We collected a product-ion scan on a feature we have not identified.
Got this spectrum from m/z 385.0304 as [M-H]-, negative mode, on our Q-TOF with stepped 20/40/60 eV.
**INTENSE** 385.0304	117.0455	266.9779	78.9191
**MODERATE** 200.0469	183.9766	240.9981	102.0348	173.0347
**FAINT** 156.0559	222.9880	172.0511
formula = C17H15BrN4O2
smiles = Cc1cc(Br)ccc1NC(=O)CNC(=O)c1cnn2ccccc12
name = N-(4-bromo-2-methylphenyl)-2-({pyrazolo[1,5-a]pyridin-3-yl}formamido)acetamide
